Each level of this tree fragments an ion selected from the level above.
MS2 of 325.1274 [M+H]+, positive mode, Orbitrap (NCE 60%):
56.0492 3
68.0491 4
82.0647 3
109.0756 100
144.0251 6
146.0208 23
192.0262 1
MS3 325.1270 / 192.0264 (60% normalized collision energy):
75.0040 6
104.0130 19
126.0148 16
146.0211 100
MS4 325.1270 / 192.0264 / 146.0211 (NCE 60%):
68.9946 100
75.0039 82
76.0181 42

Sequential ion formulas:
C15H16F3N4O+, minus C5H12FN3 gives C10H4F2NO+
formula	C15H15F3N4O
smiles	Cn1ncc2c1CCCN(C(=O)c1ncccc1C(F)(F)F)C2
